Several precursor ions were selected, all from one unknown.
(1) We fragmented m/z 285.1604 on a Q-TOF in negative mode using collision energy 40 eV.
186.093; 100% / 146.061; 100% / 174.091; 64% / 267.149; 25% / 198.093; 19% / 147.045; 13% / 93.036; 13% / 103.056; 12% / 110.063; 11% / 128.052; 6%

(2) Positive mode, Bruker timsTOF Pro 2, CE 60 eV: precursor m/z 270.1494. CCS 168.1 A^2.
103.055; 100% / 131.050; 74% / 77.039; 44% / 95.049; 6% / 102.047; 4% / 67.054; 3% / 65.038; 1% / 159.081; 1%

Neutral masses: 286.1677 from 285.1604 as [M-H]-; 286.1687 from 270.1494 as [M+H-NH3]+.
Q: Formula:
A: C17H22N2O2
Q: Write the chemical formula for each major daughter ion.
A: from the [M+H-NH3]+ precursor, 131.050 C9H7O+; 103.055 C8H7+; 102.047 C8H6+; 95.049 C6H7O+; 77.039 C6H5+
Q: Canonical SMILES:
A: C1(C(N)=O)CCCC1NC(=O)c1ccc(C2CCC2)cc1
